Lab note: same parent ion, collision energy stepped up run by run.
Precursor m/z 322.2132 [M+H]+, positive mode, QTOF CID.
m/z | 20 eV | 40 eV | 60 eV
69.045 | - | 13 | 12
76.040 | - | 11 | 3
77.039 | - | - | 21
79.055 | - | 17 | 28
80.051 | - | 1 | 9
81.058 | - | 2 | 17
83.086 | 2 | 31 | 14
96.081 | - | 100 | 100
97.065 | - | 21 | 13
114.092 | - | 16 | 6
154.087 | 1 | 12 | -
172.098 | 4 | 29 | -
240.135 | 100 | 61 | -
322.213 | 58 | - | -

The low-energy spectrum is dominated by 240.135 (C11H18N3O3+), the high-energy spectrum by 96.081 (C6H10N+).
Main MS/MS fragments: 240.135 C11H18N3O3+; 172.098 C8H14NO3+; 154.087 C8H12NO2+; 114.092 C6H12NO+; 97.065 C6H9O+; 96.081 C6H10N+; 83.086 C6H11+; 81.058 C5H7N+
Empirical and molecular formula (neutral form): C17H27N3O3
Structural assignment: CC1(OCC(=O)NC2CC(Cn3ccnc3)CC2O)CCCC1
